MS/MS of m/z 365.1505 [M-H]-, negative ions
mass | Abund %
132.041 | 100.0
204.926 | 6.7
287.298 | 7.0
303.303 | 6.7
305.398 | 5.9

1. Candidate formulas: C21H22N2O4 (-0.5 ppm), C13H26N4O6S (+1.3 ppm), C13H27Cl2F3N4 (+3.5 ppm), C12H27N6O3PS (-6.9 ppm), C17H32ClO2PS (+7.8 ppm); 80 CHNOPSFCl formulas within 10 ppm
2. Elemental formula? C21H22N2O4
3. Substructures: amide; phenol; methoxy; benzene ring; pyrrolidine
4. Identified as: 2-[2-(5-methoxy-2,3-dihydro-1H-indole-1-carbonyl)pyrrolidine-1-carbonyl]phenol
5. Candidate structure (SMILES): COc1ccc2c(c1)CCN2C(=O)C1CCCN1C(=O)c1ccccc1O
6. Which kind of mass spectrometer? Bruker timsTOF Pro 2
7. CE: 60 eV
8. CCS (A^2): 195.7
